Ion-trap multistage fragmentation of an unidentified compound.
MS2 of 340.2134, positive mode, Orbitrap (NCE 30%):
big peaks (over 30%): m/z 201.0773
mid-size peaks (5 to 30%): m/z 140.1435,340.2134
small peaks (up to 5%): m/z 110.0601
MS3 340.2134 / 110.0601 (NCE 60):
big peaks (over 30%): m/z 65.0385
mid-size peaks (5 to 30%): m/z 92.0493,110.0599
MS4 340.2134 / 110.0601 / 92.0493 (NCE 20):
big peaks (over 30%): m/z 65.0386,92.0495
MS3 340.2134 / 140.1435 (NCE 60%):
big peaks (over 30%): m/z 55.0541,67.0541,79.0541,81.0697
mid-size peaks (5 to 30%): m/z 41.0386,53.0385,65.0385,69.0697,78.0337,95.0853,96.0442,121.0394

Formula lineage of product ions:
C19H26N5O+, minus C13H18N4 gives C6H8NO+, minus H2O gives C6H6N+
C19H26N5O+, minus C10H8N4O gives C9H18N+
1. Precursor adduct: [M+H]+
2. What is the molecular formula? C19H25N5O
3. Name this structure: 9-methyl-N-{1-[(pyridin-2-yl)methyl]-1H-pyrazol-4-yl}-6-azaspiro[3.5]nonane-6-carboxamide
4. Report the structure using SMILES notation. CC1CCN(C(=O)Nc2cnn(Cc3ccccn3)c2)CC12CCC2
